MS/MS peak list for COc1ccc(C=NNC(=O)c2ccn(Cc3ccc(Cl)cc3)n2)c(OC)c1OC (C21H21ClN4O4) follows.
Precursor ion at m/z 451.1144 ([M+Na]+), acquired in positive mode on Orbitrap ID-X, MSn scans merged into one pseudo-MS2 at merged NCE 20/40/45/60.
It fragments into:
451.1148:100
421.0667:9
202.0473:9
393.0726:4
144.0803:4
